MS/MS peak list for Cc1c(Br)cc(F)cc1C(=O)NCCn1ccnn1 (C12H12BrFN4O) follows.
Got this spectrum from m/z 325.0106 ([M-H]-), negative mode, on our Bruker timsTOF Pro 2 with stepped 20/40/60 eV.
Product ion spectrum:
m/z | 68.0259 | 78.9194 | 137.0472 | 325.0110
rel_int | 0.76 | 0.56 | 0.11 | 1.00
Ion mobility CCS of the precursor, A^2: 163.2
